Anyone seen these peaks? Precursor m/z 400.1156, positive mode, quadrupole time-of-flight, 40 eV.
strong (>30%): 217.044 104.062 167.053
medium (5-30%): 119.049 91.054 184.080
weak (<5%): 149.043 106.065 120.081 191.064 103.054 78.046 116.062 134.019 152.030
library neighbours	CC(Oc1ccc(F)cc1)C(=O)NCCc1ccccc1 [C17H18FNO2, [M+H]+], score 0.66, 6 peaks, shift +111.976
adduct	[M+H]+
candidate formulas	C12H14F5N7O3 (+1.2 ppm), C11H23FN7O2PS2 (+1.7 ppm), C20H21N3O2S2 (+2.0 ppm), C25H15F2NO2 (+3.1 ppm); 167 CHNOPSFCl formulas within 10 ppm
formula	C20H21N3O2S2
fragments	217.044 C11H9N2OS+, 167.053 C9H11OS+, 104.062 C8H8+
diagnostic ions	91.054 = benzyl/tropylium
smiles	c1nc(NC(=O)NC(CS(C)=O)c2ccccc2)sc1-c1ccccc1C
